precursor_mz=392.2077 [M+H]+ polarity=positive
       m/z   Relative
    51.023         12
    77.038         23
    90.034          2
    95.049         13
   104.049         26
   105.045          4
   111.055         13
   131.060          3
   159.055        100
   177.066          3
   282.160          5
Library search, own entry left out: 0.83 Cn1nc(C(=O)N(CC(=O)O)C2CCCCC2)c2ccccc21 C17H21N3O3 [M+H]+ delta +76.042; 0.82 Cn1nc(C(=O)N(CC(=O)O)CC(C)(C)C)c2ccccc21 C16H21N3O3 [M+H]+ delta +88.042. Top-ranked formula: C22H25N5O2. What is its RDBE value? 13. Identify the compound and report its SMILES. Cc1cnc(OCC23CCCC2CN(C(=O)c2nn(C)c4ccccc24)C3)nc1. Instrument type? Orbitrap ID-X, MSn scans merged into one pseudo-MS2. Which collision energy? merged NCE 20/30/40/60.
